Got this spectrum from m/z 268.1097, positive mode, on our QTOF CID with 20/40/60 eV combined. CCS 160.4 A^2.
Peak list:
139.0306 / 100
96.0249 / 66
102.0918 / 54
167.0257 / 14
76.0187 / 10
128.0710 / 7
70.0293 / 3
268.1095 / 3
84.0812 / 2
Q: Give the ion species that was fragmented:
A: [M+H]+
Q: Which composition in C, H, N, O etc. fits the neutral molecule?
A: C12H14FN3O3
Q: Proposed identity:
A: N-(5-fluoropyridin-2-yl)-2-(2-methylmorpholin-4-yl)-2-oxoacetamide
Q: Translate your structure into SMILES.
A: CC1CN(C(=O)C(=O)Nc2ccc(F)cn2)CCO1
